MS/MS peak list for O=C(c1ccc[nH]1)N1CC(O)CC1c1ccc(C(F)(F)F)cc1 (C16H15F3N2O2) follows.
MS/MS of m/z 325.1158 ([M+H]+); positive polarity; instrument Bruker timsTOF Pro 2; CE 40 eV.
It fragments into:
big peaks, 30-100% | 94.0291 / 177.0519
mid-size peaks, 5-30% | 153.0516 / 194.0788 / 197.0576 / 214.0844
small peaks, 0-5% | 107.0605 / 128.0623 / 133.0448 / 173.0577 / 232.0945
CCS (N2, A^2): 171.3
